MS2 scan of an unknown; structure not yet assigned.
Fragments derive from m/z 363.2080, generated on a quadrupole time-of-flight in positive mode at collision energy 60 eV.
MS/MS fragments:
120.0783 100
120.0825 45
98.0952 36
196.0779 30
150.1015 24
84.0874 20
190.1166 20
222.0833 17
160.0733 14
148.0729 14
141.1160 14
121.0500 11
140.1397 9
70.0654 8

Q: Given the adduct [M+Na]+, what is the neutral mass? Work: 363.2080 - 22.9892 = 340.2188 Da.
25 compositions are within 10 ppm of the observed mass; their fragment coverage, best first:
C18H29FN2O3 +7.5 ppm, 87%
C18H32N2O2S +1.0 ppm, 86%
C16H26F2N6 +0.2 ppm, 84%
C18H32N2O2S and C18H29FN2O3 tie on the fragments. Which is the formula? C18H32N2O2S (+1.0 ppm, RDBE 4).
Working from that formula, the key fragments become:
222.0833 C11H14N2OS+, loss of C7H18NaO
196.0779 C10H14NOS+, loss of C8H18NNaO
160.0733 C8H11NNaO+, loss of C10H21NOS
148.0729 C7H11NNaO+, loss of C11H21NOS
141.1160 C8H15NO+, loss of C10H17NNaOS
120.0783 C6H11NNa+, loss of C12H21NO2S
98.0952 C6H12N+, loss of C12H20NNaO2S
Putative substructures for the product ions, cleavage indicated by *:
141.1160 *CC(=O)N1CCC(C)C1C
It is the C18H32N2O2S compound drawn as CC1CCN(C(=O)CSC(C)(C)C(=O)N2CCC(C)C2C)C1C.
